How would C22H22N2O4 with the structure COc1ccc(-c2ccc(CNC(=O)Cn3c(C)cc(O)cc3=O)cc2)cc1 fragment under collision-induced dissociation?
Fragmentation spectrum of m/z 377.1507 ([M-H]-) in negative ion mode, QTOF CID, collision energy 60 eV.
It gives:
m/e	rel_int
94.030	12
94.066	19
96.046	100
122.024	20
124.040	78
136.040	42
138.055	31
162.044	25
164.035	17
168.058	14
194.061	42
196.077	29
